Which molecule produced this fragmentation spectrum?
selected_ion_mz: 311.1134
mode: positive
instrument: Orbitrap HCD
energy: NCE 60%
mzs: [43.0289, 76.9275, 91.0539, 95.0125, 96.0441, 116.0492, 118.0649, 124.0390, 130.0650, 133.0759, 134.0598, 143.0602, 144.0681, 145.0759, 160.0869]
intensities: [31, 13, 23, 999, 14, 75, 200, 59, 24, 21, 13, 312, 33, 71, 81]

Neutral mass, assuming [M+H]+: 311.1134 - 1.0073 = 310.1061 Da.
Mass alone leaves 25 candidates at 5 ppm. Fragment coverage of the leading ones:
C16H14N4O3 -1.5 ppm, 99%
C10H15N8O2P +1.8 ppm, 99%
C9H11FN10O2 +3.5 ppm, 99%
Tied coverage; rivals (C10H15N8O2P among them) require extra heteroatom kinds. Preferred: C16H14N4O3, -1.5 ppm, RDBE 12.
Fragment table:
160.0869 C9H10N3+, loss of C7H5NO3
145.0759 C9H9N2+, loss of C7H6N2O3
143.0602 C9H7N2+, loss of C7H8N2O3
124.0390 C6H6NO2+, loss of C10H9N3O
118.0649 C8H8N+, loss of C8H7N3O3
116.0492 C8H6N+, loss of C8H9N3O3
95.0125 C5H3O2+, loss of C11H12N4O
Each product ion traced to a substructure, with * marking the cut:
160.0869 *NN=Cc1c[nH]c2ccccc12
145.0759 *N=Cc1c[nH]c2ccccc12
143.0602 *N=Cc1c[nH]c2ccccc12
124.0390 *CNC(=O)c1ccco1
Structure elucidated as O=C(CNC(=O)c1ccco1)NN=Cc1c[nH]c2ccccc12; its formula is C16H14N4O3.
